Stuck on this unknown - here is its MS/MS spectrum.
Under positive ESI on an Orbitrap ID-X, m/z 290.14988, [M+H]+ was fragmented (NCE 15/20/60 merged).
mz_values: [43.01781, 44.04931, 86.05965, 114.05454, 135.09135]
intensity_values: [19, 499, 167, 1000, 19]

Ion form [M+H]+; neutral M computed as 290.14988 - 1.0073 = 289.1426.
There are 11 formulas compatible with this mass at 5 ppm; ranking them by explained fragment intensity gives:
C15H19N3O3 -0.1 ppm, 100%
C9H20N7O2P +3.4 ppm, 100%
C12H20FN3O4 -4.1 ppm, 100%
C8H19N9OS -2.5 ppm, 41%
Equal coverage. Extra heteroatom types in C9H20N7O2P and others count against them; C15H19N3O3 stands (-0.1 ppm, RDBE 8).
So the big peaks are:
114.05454 C5H8NO2+, loss of C10H12N2O
86.05965 C4H8NO+, loss of C11H12N2O2
44.04931 C2H6N+, loss of C13H14N2O3
Substructures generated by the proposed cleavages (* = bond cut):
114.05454 *C(=O)CN(C)C(C)=O
86.05965 *CN(C)C(C)=O
Compound: c1ccc2c(c1)NC(=O)CC(C)N2C(=O)CN(C)C(C)=O; Formula: C15H19N3O3
